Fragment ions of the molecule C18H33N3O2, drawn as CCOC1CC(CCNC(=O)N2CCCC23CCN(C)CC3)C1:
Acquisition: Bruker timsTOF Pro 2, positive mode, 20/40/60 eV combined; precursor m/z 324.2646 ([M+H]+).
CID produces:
67.054:25 70.065:23 95.086:161 96.083:42 112.112:121 124.112:25 138.128:110 155.155:999 181.134:80 324.265:484
Ion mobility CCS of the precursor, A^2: 182.2
